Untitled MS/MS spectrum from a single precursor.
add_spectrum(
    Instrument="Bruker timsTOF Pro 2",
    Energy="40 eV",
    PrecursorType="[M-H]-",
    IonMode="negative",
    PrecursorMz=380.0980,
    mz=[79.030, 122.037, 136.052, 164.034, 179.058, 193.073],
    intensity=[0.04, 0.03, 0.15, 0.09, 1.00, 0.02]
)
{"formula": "C16H14F3N5O3", "groups": "amide, benzene ring, imidazole, pyrimidine, trifluoromethyl", "smiles": "Cn1c(=O)c2c(ncn2CC(=O)Nc2ccc(C(F)(F)F)cc2)n(C)c1=O", "name": "2-(1,3-dimethyl-2,6-dioxo-2,3,6,7-tetrahydro-1H-purin-7-yl)-N-[4-(trifluoromethyl)phenyl]acetamide"}
